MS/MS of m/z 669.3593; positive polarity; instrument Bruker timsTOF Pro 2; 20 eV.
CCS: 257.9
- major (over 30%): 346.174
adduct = [2M+Na]+
formula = C16H25N3O4
